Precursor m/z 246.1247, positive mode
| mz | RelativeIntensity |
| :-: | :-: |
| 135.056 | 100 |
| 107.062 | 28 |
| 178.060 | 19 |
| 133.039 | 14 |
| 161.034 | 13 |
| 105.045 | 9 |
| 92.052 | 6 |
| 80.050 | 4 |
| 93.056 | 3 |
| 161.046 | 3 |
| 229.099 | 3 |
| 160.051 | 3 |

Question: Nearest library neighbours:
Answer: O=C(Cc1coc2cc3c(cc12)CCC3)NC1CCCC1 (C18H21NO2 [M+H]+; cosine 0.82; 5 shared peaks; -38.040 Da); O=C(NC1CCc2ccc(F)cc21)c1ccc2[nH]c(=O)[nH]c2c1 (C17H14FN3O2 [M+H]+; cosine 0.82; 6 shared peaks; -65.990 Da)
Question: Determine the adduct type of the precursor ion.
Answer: [M+H]+
Question: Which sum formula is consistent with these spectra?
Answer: C13H15N3O2
Question: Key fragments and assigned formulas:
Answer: 161.034 C8H5N2O2+; 135.056 C7H7N2O+; 133.039 C7H5N2O+; 107.062 C6H7N2+; 105.045 C6H5N2+
Question: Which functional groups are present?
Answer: amide, benzene ring, imidazole
Question: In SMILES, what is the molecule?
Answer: NC(=O)c1ccc2c(c1)[nH]c(=O)n2C1CCCC1
Question: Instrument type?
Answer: Bruker timsTOF Pro 2
Question: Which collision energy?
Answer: 40 eV
Question: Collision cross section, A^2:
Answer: 238.9
